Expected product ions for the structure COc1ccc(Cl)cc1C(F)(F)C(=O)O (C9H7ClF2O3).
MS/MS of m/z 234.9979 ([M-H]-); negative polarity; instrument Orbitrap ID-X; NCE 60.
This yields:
160.9979[999] 115.0191[312] 65.0032[167]
